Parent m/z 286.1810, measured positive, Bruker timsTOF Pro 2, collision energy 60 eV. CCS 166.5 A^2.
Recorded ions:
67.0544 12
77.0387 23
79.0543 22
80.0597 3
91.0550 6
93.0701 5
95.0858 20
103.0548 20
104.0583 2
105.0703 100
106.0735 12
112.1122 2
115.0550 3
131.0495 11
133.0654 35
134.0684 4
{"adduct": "[M+H-H2O]+", "formula": "C18H25NO3", "groups": "amide; alcohol; benzene ring", "smiles": "O=C(CC1CCOc2ccccc21)NCC1(O)CCCCC1"}
